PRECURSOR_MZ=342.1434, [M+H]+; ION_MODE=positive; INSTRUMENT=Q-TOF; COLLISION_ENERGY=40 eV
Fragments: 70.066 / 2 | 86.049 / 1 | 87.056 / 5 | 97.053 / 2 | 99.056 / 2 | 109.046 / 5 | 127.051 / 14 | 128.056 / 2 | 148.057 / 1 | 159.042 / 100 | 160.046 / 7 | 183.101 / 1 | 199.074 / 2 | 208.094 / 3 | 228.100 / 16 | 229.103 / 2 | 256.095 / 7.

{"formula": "C16H18F3N3O2", "rdbe": "8", "smiles": "O=C(CN(Cc1ccccc1C(F)(F)F)C1CC1)N1CCNC1=O"}
